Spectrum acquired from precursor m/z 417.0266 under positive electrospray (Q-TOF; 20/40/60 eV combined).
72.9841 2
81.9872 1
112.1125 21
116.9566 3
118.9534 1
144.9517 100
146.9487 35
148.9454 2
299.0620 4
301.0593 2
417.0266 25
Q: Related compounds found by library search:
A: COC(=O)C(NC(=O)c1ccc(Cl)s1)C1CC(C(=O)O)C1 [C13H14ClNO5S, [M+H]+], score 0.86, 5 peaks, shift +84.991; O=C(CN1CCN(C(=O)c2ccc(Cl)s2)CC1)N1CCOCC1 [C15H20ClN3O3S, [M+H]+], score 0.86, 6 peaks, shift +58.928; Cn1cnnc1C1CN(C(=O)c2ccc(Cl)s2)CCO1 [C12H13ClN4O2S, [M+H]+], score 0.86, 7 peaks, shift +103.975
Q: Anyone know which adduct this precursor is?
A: [M+H]+
Q: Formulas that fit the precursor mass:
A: C18H13ClF3O4P (+0.3 ppm), C17H18Cl2N2O2S2 (+1.6 ppm), C16H11ClF2N2O7 (-7.1 ppm), C13H11ClF5N4O2P (-8.4 ppm); 311 CHNOPSFCl formulas within 10 ppm
Q: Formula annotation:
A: C17H18Cl2N2O2S2
Q: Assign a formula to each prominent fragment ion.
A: 299.0620 C13H16ClN2O2S+; 116.9566 C4H2ClS+; 112.1125 C7H14N+
Q: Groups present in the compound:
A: amide, piperidine, thiophene, aryl chloride
Q: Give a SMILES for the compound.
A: O=C(NCCC1CCN(C(=O)c2sccc2Cl)CC1)c1sccc1Cl
